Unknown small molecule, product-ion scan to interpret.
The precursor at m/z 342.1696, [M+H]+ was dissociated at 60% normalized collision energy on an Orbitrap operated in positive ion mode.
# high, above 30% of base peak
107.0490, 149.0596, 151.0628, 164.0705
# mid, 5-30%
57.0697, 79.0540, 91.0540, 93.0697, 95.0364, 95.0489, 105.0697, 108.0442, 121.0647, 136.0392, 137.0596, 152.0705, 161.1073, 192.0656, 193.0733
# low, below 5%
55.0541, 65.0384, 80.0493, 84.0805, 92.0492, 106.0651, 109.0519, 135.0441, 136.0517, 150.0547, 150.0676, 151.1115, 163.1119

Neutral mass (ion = [M+H]+): 342.1696 - 1.0073 = 341.1623 Da.
With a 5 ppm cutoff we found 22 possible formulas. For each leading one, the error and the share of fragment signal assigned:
C20H23NO4 -1.1 ppm, 98%
C15H24ClN5O2 +1.4 ppm, 100%
C14H24N5O3P +1.9 ppm, 100%
C13H20FN7O3 +3.4 ppm, 100%
Parsimony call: C20H23NO4 (-1.1 ppm, RDBE 10) beats C15H24ClN5O2, which covers the fragments equally but needs more heteroatom kinds.
Can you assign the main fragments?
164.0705 C9H10NO2+, loss of C11H14O2
151.0628 C8H9NO2+, loss of C12H15O2
107.0490 C7H7O+, loss of C13H17NO3
95.0364 C5H5NO+, loss of C15H19O3
91.0540 C7H7+, loss of C13H17NO4; benzyl/tropylium
On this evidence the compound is 2-(4-sec-butylphenoxy)-N-(2,3-dihydro-1,4-benzodioxin-6-yl)acetamide (C20H23NO4), SMILES CCC(C)c1ccc(OCC(=O)Nc2ccc3c(c2)OCCO3)cc1.
Without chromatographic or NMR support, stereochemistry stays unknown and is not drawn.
